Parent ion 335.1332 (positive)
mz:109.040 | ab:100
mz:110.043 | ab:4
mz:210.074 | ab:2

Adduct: [M+H]+
Formula: C13H17F3N4O3
Fragments: 109.040 C5H5N2O+
Smiles: Cn1cc(C(=O)NC2CCN(C(=O)OCC(F)(F)F)CC2)cn1
Instrument: Bruker timsTOF Pro 2
Collision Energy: 40 eV
Ccs: 167.6
